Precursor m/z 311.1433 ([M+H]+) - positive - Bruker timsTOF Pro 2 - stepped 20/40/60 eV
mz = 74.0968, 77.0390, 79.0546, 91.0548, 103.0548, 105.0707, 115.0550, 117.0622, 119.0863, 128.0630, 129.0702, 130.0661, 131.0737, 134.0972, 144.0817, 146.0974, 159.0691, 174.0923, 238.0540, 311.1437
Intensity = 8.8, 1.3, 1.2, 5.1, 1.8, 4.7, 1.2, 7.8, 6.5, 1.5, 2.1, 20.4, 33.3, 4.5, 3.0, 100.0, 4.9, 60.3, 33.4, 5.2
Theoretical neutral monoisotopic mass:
310.1351
Which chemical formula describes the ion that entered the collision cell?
C15H23N2O3S+
Diagnostic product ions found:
91.0548 = benzyl/tropylium
What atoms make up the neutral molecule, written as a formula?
C15H22N2O3S
What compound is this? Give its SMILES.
CCN(CC)S(=O)(=O)CC(=O)N1CCc2ccc(C)cc21
